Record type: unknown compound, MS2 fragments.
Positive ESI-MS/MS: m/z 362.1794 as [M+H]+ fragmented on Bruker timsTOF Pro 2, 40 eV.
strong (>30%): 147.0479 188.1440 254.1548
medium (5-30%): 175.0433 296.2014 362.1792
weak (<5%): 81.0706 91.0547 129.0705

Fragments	296.2014 C20H26NO+, 254.1548 C17H20NO+, 188.1440 C13H18N+, 175.0433 C7H11O3S+, 147.0479 C6H11O2S+
Formula	C20H27NO3S
Smiles	C(=O)(CC1CCCS(=O)(=O)C1)N1CC(c2ccccc2)C2(CCC2)C1
